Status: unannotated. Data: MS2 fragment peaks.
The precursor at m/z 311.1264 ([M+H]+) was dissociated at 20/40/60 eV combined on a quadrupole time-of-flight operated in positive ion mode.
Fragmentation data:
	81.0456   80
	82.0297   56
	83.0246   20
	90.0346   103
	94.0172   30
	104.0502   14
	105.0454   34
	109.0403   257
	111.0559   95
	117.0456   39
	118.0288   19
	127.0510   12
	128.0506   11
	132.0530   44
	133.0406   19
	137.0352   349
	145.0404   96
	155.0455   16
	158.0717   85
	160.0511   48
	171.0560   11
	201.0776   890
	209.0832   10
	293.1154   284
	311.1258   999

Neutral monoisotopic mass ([M+H]+): 311.1264 - 1.0073 = 310.1191 Da
Searched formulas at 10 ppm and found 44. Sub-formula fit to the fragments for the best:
C12H15FN6O3 +0.5 ppm, 100%
C13H19N4O3P -1.1 ppm, 100%
C15H14N6O2 +4.2 ppm, 100%
Parsimony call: C15H14N6O2 (+4.2 ppm, RDBE 12) beats C12H15FN6O3, which covers the fragments equally but needs more heteroatom kinds.
Major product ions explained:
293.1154 C15H13N6O+, loss of water (H2O)
201.0776 C10H9N4O+, loss of C5H6N2O
158.0717 C9H8N3+, loss of C6H7N3O2
137.0352 C6H5N2O2+, loss of C9H10N4
111.0559 C5H7N2O+, loss of C10H8N4O
109.0403 C5H5N2O+, loss of C10H10N4O
90.0346 C6H4N+, loss of C9H11N5O2
81.0456 C4H5N2+, loss of C11H10N4O2
Cleaved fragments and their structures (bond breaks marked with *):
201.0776 *C(=O)Nc1cccc(-c2n[nH]c(C)n2)c1
158.0717 *c1cccc(-c2n[nH]c(C)n2)c1
137.0352 *C(=O)c1ccc(OC)nn1
111.0559 *c1ccc(OC)nn1
Solution: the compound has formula C15H14N6O2 and SMILES COc1ccc(C(=O)Nc2cccc(-c3n[nH]c(C)n3)c2)nn1.
